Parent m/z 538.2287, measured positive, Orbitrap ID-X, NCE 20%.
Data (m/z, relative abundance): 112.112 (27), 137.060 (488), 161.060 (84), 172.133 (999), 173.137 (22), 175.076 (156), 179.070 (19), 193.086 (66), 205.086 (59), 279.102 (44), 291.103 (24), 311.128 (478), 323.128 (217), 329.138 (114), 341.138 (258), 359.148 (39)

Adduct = [M+NH4]+
Formula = C26H32O11
Smiles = COc1cc(C2Oc3c(OC)cc(C=CCO)cc3C2CO)ccc1OC1OC(CO)C(O)C(O)C1O
Name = Dehydrodiconiferyl alcohol 4-O-beta-D-glucopyranoside
